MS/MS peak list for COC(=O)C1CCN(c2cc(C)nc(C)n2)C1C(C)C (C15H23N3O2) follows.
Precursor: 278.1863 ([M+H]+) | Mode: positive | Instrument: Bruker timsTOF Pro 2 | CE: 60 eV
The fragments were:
82.053 199
94.066 191 C6H8N+
107.061 151 C6H7N2+
108.069 559 C6H8N2+
124.087 112 C6H10N3+
136.088 325 C7H10N3+
150.103 232 C8H12N3+
176.119 999 C10H14N3+
Collision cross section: 168.3
